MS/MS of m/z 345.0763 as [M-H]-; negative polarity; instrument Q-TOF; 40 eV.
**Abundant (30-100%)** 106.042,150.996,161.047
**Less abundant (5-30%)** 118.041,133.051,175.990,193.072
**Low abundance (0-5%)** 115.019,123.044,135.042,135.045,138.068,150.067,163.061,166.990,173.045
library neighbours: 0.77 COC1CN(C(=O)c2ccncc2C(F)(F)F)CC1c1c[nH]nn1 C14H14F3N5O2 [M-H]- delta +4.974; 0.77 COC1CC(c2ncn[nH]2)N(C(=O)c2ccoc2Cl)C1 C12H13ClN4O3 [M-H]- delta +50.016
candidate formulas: C16H15ClN4O3 (+0.9 ppm), C14H11F5N4O (-5.0 ppm), C11H17F3N2O5S (+7.4 ppm); 107 CHNOPSFCl formulas within 10 ppm
formula: C16H15ClN4O3
precursor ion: C16H14ClN4O3-
fragments: 193.072 C8H9N4O2-, 175.990 C9H3ClNO-, 161.047 C7H5N4O-, 150.996 C8H4ClO-, 150.067 C7H8N3O-, 133.051 C6H5N4-, 118.041 C6H4N3-, 106.042 C5H4N3-
rdbe: 11
smiles: COC1CC(c2ncn[nH]2)N(C(=O)c2cc3cc(Cl)ccc3o2)C1
name: 5-[(2S,4R)-1-(5-chloro-1-benzofuran-2-carbonyl)-4-methoxypyrrolidin-2-yl]-1H-1,2,4-triazole
